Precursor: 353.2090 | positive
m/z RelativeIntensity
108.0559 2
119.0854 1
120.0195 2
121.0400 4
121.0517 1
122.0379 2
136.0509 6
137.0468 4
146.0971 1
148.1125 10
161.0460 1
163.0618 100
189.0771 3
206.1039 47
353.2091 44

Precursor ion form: [M+H]+
What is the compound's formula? C19H24N6O
Top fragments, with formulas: 206.1039 C9H12N5O+; 189.0771 C9H9N4O+; 163.0618 C7H7N4O+; 148.1125 C10H14N+; 137.0468 C5H5N4O+
Which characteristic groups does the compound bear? secondary amine, urea, benzene ring, piperazine, pyrimidine
Structure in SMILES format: Cc1cccc2c1CN(C(=O)Nc1cnc(N3CCNCC3)nc1)CC2
Instrument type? Bruker timsTOF Pro 2
Which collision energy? 20/40/60 eV combined
CCS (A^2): 197.9
